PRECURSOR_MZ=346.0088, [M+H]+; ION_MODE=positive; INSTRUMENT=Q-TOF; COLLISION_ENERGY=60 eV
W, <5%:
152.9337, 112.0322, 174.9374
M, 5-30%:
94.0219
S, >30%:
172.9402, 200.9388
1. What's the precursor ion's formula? C13H14BrFNO4+
2. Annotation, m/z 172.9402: C6H3BrF+
3. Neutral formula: C13H13BrFNO4
4. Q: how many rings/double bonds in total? 7
5. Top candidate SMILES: O=C(O)CC1CN(C(=O)c2cc(F)ccc2Br)CCO1
